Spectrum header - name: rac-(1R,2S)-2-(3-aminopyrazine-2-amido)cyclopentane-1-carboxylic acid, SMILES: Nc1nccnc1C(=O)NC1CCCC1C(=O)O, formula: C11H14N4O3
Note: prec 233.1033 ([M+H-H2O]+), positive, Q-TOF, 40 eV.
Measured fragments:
m=95.049 i=100 | m=94.040 i=30 | m=121.051 i=22 | m=84.081 i=10 | m=174.068 i=8 | m=122.036 i=4 | m=121.061 i=3
CCS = 153.2
